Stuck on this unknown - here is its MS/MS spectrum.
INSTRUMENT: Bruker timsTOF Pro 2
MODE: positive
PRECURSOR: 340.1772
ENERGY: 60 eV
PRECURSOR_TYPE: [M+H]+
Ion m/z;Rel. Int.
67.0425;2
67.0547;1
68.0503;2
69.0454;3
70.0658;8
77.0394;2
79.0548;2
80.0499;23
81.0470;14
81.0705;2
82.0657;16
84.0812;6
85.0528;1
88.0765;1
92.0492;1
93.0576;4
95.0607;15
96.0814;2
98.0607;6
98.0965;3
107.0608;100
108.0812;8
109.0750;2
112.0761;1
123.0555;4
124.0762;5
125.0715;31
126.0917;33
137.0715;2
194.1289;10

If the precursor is [M+H]+, then M = 340.1772 - 1.0073 = 339.1699 Da.
The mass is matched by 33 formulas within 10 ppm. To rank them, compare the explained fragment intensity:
C18H21N5O2 +1.2 ppm, 100%
C13H22ClN9 +3.7 ppm, 100%
C16H20F3N5 +8.4 ppm, 100%
Spectrum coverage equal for C18H21N5O2 and C13H22ClN9. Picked C18H21N5O2, +1.2 ppm, RDBE 11.
Fragment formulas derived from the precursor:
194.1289 C10H16N3O+, loss of C8H6N2O
126.0917 C7H12NO+, loss of C11H10N4O
125.0715 C6H9N2O+, loss of C12H13N3O
107.0608 C6H7N2+, loss of C12H15N3O2
95.0607 C5H7N2+, loss of C13H15N3O2
82.0657 C5H8N+, loss of C13H14N4O2
81.0470 C4H5N2+, loss of C14H17N3O2
80.0499 C5H6N+, loss of C13H16N4O2
70.0658 C4H8N+, loss of C14H14N4O2
Verdict: 4-[1-(3-phenyl-1,2,4-oxadiazol-5-yl)ethyl]-2-[(1H-pyrazol-1-yl)methyl]morpholine, formula C18H21N5O2, SMILES C1C(Cn2cccn2)OCCN1C(C)c1nc(-c2ccccc2)no1.
